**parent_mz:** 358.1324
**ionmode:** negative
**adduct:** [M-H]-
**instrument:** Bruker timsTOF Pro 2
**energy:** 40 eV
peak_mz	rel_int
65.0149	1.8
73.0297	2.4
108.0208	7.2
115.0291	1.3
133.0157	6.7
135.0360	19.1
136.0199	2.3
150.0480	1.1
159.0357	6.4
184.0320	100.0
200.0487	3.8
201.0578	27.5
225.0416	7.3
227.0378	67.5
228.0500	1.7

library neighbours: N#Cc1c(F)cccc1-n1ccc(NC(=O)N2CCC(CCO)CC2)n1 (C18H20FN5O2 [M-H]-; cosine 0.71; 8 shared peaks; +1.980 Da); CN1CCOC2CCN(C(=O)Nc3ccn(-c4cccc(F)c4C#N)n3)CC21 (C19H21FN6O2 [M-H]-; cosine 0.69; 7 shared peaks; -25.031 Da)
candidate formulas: C17H18FN5O3 (+0.9 ppm), C15H20F3N5S (+1.5 ppm), C11H20F3N5O5 (-5.5 ppm); 67 CHNOPSFCl formulas within 10 ppm
formula: C17H18FN5O3
rdbe: 11
smiles: COCC1CN(C(=O)Nc2ccn(-c3cccc(F)c3C#N)n2)CCO1
name: N-[1-(2-cyano-3-fluorophenyl)-1H-pyrazol-3-yl]-2-(methoxymethyl)morpholine-4-carboxamide
